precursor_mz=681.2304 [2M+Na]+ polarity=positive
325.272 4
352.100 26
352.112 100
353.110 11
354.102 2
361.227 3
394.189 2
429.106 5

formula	C17H19N3O2S
instrument	Bruker timsTOF Pro 2
collision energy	40 eV
ccs	245.4
